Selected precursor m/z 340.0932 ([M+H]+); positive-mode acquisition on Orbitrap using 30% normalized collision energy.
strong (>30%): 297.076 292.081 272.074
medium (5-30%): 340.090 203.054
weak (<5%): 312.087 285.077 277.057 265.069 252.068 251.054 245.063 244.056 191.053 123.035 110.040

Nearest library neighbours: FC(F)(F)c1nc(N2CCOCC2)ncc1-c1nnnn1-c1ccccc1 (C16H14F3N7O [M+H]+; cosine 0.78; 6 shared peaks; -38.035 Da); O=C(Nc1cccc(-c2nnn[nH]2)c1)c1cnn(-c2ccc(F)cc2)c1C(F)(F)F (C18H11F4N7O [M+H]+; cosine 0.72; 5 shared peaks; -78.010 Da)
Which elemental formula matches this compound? C13H9F4N7
Ion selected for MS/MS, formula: C13H10F4N7+
DBE: 11
What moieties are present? benzene ring, pyrimidine, trifluoromethyl, aryl fluoride
Compound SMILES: CNc1ncc(-c2nnnn2-c2ccc(F)cc2)c(C(F)(F)F)n1
